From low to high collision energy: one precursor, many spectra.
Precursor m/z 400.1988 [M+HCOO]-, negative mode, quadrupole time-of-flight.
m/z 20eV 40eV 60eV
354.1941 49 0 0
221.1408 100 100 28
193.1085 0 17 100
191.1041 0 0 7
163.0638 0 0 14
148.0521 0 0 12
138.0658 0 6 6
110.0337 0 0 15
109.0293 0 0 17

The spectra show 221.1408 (C11H17N4O-) as the strongest signal at low energy, with 193.1085 (C9H13N4O-) taking its place at high energy.
FRAGMENTS	354.1941 C19H24N5O2-, 221.1408 C11H17N4O-, 193.1085 C9H13N4O-, 148.0521 C7H6N3O-
FORMULA	C19H25N5O2
SMILES	CCOc1cc(NC2CCN(C(=O)NCc3ccccc3)CC2)ncn1
